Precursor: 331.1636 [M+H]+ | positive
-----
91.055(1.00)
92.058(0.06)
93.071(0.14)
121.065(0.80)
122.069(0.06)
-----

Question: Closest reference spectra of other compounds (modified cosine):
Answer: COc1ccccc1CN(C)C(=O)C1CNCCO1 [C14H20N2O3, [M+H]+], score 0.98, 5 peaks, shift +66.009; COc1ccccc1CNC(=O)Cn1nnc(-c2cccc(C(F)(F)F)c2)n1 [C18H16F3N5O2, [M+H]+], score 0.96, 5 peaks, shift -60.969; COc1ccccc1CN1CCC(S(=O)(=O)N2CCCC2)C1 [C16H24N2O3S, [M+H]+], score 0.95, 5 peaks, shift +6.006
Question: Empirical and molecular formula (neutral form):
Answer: C16H21F3N2O2
Question: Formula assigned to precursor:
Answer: C16H22F3N2O2+
Question: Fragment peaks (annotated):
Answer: 121.065 C8H9O+; 91.055 C7H7+
Question: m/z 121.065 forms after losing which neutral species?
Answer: C8H13F3N2O
Question: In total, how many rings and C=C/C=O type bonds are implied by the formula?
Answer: 6
Question: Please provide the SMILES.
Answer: COc1ccccc1CNC1CCC(C(F)(F)F)N(C(C)=O)C1
Question: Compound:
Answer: 1-(5-{[(2-methoxyphenyl)methyl]amino}-2-(trifluoromethyl)piperidin-1-yl)ethan-1-one
Question: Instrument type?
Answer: Bruker timsTOF Pro 2
Question: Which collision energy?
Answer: 40 eV
Question: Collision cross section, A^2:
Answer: 173.5
